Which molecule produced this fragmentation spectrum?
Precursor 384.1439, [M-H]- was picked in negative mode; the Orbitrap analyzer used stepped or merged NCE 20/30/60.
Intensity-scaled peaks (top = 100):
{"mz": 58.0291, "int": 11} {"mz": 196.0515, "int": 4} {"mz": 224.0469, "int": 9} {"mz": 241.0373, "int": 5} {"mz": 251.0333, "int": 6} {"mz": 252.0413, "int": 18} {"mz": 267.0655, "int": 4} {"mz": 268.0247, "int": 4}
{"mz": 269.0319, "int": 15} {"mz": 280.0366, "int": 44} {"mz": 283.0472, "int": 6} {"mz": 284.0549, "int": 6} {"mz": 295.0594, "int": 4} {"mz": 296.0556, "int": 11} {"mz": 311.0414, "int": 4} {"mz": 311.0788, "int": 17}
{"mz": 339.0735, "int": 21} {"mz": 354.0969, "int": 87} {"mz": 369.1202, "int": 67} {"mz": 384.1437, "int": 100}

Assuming [M-H]-, subtracting the adduct gives 384.1439 + 1.0073 = 385.1512 Da for the neutral.
At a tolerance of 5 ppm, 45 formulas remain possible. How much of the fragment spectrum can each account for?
C14H20FN7O5 +0.5 ppm, 98%
C13H27N3O8S -1.8 ppm, 95%
C19H25F2NO3S -3.0 ppm, 96%
C13H24F5NO6 -3.1 ppm, 95%
C21H23NO6 -3.5 ppm, 100%
Best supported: C21H23NO6, mass error -3.5 ppm, RDBE 11.
Top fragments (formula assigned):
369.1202 C20H19NO6-, loss of a methyl radical (CH3)
354.0969 C19H16NO6-, loss of C2H6
339.0735 C18H13NO6-, loss of C3H9
311.0788 C17H13NO5-, loss of C4H9O
252.0413 C15H8O4-, loss of C6H14NO2
Predicted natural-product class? Alkaloids; Tyrosine alkaloids; Phenethylisoquinoline alkaloids
Identified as 3-Desmethylcolchicine (C21H23NO6); SMILES: COc1c(O)cc2c(c1OC)-c1ccc(OC)c(=O)cc1C(NC(C)=O)CC2
